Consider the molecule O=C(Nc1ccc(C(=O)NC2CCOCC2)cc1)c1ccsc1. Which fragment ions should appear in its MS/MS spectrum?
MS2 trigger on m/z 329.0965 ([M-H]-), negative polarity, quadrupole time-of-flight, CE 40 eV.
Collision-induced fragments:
big peaks (over 30%): 82.996 / 118.030 / 245.093 / 329.098. mid-size peaks (5 to 30%): 202.033 / 286.091. small peaks (up to 5%): 92.051 / 245.040.
CCS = 189.4
